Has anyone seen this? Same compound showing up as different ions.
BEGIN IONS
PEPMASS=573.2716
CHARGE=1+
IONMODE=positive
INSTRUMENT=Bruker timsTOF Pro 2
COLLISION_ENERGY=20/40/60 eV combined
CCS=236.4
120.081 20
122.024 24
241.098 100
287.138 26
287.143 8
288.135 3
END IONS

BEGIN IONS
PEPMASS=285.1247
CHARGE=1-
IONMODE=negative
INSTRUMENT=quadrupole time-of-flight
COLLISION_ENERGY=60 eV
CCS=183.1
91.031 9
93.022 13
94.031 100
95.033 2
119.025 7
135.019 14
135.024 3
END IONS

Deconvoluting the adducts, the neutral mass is 286.1322 from 573.2716 as [2M+H]+, 286.1320 from 285.1247 as [M-H]-.
Question: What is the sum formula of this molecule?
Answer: C16H18N2O3
Question: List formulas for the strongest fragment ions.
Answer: from the [2M+H]+ precursor, 287.138 C16H19N2O3+; 241.098 C14H13N2O2+; 122.024 C6H4NO2+; 120.081 C8H10N+
Question: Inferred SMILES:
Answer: CCOCc1ccc(CNC(=O)c2ccc(O)nc2)cc1
